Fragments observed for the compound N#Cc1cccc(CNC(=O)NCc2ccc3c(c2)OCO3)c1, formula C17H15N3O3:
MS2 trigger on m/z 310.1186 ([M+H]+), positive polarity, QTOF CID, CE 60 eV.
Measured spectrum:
strong (>30%): 77.039 [C6H5+] 105.034 [C7H5O+] 135.045 [C8H7O2+]
medium (5-30%): 79.055 [C6H7+]
Collision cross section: 172.0
